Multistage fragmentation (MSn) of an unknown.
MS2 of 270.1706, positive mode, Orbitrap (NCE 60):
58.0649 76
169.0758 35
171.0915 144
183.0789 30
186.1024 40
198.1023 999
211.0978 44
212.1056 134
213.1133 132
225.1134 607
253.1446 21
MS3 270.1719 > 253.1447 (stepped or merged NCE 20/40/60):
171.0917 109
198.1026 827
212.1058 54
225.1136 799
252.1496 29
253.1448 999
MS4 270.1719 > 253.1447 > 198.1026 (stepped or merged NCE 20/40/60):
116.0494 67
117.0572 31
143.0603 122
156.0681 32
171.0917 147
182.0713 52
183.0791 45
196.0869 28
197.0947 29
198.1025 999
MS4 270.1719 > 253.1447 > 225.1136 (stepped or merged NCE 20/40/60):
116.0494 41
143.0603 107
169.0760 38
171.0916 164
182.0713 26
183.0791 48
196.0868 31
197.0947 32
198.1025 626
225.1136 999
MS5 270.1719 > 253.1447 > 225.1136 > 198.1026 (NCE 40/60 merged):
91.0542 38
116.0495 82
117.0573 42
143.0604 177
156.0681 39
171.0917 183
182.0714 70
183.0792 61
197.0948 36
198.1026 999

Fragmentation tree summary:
C15H20N5+ -(H3N)-> C15H17N4+ -(C3H5N)-> C12H12N3+
C15H20N5+ -(H3N)-> C15H17N4+ -(C2H4)-> C13H13N4+ -(CHN)-> C12H12N3+
Q: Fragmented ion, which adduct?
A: [M+H]+
Q: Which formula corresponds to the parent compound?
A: C15H19N5
Q: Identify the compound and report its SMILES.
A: Cc1ccc2nc(NCCCN)c3ncc(C)n3c2c1
